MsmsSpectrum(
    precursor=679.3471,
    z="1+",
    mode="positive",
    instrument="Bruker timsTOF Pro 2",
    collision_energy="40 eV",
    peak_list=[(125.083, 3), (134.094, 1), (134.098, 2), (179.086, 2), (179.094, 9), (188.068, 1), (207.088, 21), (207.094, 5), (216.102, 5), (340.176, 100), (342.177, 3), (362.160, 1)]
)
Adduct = [2M+H]+
Formula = C18H21N5O2
Precursor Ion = C36H43N10O4+
Smiles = CCc1cccc(N2CC(C(=O)N3CCCn4ncnc43)CC2=O)c1
